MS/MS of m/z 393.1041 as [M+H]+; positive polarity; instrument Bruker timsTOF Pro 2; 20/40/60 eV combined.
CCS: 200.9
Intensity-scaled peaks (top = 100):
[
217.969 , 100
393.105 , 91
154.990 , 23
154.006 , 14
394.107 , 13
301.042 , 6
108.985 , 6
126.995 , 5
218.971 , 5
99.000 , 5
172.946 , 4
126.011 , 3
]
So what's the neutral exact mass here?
392.0961
Annotated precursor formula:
C19H22ClN2O3S+
Product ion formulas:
301.042 C12H14ClN2O3S+; 217.969 C7H5ClNO3S+; 172.946 C6H2ClO2S+; 154.006 C7H5ClNO+; 108.985 C6H2Cl+
So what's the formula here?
C19H21ClN2O3S
Any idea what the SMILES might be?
Cc1ccccc1C1CCN(C(=O)c2ccc(S(N)(=O)=O)c(Cl)c2)CC1
